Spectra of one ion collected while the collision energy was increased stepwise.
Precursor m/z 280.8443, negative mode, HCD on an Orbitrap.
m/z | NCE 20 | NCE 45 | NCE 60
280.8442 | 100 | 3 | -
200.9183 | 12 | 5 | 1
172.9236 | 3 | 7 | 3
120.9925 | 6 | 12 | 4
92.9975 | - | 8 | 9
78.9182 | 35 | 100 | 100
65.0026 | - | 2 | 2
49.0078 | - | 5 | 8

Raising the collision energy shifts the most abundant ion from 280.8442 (C6H3Br2O3-) to 78.9182 (Br-).
Question: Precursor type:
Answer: [M-H]-
Question: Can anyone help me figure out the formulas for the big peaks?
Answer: 200.9183 C6H2BrO3-; 120.9925 C6HO3-; 78.9182 Br-
Question: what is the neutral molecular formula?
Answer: C6H4Br2O3
Question: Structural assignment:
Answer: Oc1cc(O)c(Br)c(O)c1Br
Question: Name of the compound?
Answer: 2,4-dibromobenzene-1,3,5-triol
